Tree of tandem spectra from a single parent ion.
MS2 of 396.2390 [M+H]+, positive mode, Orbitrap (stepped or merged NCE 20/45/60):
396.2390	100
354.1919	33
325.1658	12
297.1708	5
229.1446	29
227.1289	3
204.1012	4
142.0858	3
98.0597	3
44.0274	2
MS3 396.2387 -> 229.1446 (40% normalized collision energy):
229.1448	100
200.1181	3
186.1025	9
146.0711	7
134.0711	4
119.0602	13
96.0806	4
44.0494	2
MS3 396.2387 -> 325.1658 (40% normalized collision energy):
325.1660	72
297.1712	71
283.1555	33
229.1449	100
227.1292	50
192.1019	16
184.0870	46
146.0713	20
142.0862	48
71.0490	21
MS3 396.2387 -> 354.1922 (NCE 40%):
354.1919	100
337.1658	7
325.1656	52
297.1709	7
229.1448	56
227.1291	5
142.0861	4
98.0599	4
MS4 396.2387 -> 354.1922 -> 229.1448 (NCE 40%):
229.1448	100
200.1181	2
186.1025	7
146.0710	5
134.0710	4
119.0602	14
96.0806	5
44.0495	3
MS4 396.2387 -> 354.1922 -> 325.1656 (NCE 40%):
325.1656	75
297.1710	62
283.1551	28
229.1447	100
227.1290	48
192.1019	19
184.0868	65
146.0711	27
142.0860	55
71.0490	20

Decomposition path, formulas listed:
C22H30N5O2+ -(C9H13NO2)-> C13H17N4+
C22H30N5O2+ -(C4H9N)-> C18H21N4O2+
C22H30N5O2+ -(C3H6)-> C19H24N5O2+ -(C6H7NO2)-> C13H17N4+
C22H30N5O2+ -(C3H6)-> C19H24N5O2+ -(CH3N)-> C18H21N4O2+
- Formula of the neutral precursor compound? C22H29N5O2
- Enter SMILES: C1C2CN(C(=O)C3CCC(=O)NC3)CC2CN1c1nc2ccccc2n1C(C)C
